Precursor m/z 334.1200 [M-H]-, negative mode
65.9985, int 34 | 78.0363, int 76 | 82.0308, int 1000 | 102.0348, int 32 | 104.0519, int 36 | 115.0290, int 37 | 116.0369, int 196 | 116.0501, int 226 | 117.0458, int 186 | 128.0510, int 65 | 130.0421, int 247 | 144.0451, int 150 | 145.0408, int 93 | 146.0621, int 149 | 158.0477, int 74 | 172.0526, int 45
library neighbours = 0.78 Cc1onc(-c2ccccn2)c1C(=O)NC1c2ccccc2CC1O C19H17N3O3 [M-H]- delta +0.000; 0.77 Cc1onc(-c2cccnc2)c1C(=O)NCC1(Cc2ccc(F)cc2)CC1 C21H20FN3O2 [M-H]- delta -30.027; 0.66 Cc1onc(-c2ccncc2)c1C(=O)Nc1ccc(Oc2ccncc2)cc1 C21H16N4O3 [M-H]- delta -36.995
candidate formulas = C19H17N3O3 (+0.9 ppm), C12H23ClN5O2P (-1.5 ppm), C9H15F2N9O3 (+2.0 ppm), C13H23Cl2N5O (-2.1 ppm), C15H21F3NO2P (+3.2 ppm); 60 CHNOPSFCl formulas within 10 ppm
formula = C19H17N3O3
fragments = 117.0458 C7H5N2-, 116.0501 C8H6N-, 82.0308 C4H4NO-
smiles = Cc1onc(-c2cccnc2)c1C(=O)NC1c2ccccc2CC1O
instrument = Bruker timsTOF Pro 2
collision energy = 60 eV
ccs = 178.4
